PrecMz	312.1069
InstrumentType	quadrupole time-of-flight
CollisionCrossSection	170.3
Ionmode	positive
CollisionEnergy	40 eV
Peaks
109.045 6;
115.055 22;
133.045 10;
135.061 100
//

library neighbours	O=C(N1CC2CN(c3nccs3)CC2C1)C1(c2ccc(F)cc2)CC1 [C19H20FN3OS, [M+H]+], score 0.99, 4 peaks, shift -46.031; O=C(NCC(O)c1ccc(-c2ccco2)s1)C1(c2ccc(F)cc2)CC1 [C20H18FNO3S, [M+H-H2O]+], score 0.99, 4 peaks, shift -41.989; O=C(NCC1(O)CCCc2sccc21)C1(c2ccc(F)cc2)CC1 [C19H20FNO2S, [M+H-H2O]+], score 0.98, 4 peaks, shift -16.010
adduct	[M+H]+
candidate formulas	C15H18FNO3S (+1.5 ppm), C12H16F3NO5 (+5.0 ppm), C18H17NO2S (+5.2 ppm), C9H18ClF4N3O2 (-8.8 ppm); 42 CHNOPSFCl formulas within 10 ppm
formula	C15H18FNO3S
fragments	135.061 C9H8F+, 133.045 C9H6F+, 115.055 C9H7+, 109.045 C7H6F+
rdbe	7
groups	amide; sulfone; benzene ring; aryl fluoride
smiles	O=C(NCC1CCS(=O)(=O)C1)C1(c2ccc(F)cc2)CC1
